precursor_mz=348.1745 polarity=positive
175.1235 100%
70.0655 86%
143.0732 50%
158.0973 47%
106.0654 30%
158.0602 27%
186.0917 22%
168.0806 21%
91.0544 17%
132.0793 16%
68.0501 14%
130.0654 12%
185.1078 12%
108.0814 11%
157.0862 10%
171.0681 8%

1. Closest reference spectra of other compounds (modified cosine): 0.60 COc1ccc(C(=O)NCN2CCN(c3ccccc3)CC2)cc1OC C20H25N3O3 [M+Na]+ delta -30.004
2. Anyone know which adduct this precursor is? [M+H]+
3. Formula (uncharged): C18H25N3O2S
4. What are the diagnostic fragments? 91.0544 = benzyl/tropylium, 70.0655 = pyrrolinium (proline/pyrrolidine immonium)
5. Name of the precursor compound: 1-acetyl-N-{3-[(thiomorpholin-4-yl)methyl]phenyl}pyrrolidine-2-carboxamide
6. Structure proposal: CC(=O)N1CCCC1C(=O)Nc1cccc(CN2CCSCC2)c1
7. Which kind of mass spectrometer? Bruker timsTOF Pro 2
8. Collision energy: 60 eV
9. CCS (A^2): 177.7
